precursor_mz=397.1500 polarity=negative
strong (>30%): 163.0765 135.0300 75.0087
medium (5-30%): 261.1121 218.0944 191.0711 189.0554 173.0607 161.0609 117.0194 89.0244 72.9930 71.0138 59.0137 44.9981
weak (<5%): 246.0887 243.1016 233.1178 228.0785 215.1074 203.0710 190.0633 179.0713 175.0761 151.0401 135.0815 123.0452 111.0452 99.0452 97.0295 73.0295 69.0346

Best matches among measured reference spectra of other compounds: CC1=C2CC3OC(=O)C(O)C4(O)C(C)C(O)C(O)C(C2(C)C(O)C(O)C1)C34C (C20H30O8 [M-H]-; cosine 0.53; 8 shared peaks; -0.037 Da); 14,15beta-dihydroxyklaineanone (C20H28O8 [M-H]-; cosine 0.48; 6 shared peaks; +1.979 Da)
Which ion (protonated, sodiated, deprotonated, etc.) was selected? [M-H]-
Formula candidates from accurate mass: C19H26O9 (-1.0 ppm), C25H28Cl2 (+1.2 ppm), C22H29Cl2FO (-1.7 ppm), C15H26Cl2F2N6 (+2.2 ppm), C15H25ClF6N2O (+3.3 ppm); 64 CHNOPSFCl formulas within 5 ppm
Provide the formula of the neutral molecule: C19H26O9
Q: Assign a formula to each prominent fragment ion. 163.0765 C10H11O2-; 135.0300 C4H7O5-; 75.0087 C2H3O3-
Motif-indicating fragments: 59.0137 = acetate or sugar cross-ring ion
Annotated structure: C=C(COC(=O)C(O)C(O)CO)C12OC1C1(C)C(=CC2=O)C(O)C(O)CC1C
Instrument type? Orbitrap ID-X
CE: 45% (normalized)
